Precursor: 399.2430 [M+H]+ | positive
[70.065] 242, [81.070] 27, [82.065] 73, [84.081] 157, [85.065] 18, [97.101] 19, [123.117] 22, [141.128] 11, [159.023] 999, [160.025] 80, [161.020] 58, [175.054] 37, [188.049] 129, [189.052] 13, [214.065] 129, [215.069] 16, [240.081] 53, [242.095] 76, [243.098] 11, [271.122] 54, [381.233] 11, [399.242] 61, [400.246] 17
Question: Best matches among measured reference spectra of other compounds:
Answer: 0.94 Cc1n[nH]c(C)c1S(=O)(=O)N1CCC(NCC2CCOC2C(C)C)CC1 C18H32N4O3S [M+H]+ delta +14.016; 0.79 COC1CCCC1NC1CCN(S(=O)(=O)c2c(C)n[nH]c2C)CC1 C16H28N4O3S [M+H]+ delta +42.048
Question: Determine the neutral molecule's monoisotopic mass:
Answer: 398.2352
Question: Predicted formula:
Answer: C19H34N4O3S
Question: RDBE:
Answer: 5
Question: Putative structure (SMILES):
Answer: Cc1n[nH]c(C)c1S(=O)(=O)N1CCC(NCC2CCOC2C(C)(C)C)CC1
Question: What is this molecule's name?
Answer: N-{[(2S,3R)-2-tert-butyloxolan-3-yl]methyl}-1-[(3,5-dimethyl-1H-pyrazol-4-yl)sulfonyl]piperidin-4-amine
Question: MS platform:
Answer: Bruker timsTOF Pro 2
Question: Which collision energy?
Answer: 40 eV
Question: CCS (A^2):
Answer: 195.8
